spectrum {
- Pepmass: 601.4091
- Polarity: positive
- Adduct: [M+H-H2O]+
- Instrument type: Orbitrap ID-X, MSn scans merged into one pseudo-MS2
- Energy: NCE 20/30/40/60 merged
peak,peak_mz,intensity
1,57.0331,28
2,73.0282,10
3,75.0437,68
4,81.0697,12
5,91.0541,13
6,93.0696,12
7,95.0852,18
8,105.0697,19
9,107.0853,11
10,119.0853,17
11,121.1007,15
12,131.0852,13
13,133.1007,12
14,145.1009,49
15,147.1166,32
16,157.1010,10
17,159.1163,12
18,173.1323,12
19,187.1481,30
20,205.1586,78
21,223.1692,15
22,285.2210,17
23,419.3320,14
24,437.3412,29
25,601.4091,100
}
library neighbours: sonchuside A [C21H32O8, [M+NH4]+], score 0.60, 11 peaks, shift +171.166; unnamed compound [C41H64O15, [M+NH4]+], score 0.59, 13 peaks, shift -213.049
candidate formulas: C36H58O8 (-1.3 ppm), C39H61Cl2F (-1.7 ppm), C28H60ClFN4O7 (-1.7 ppm), C29H58N6O6S (-2.4 ppm), C35H65Cl2O2P (+4.0 ppm); 105 CHNOPSFCl formulas within 5 ppm
formula: C36H58O8
class: Prenol lipids
np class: Terpenoids; Triterpenoids
groups: alcohol; glycoside
smiles: CC1OC(OC2CCC3(C)C(CCC4(C)C3C=CC35OCC6(CCC(C)(C)CC63)C(O)CC45C)C2(C)CO)C(O)C(O)C1O
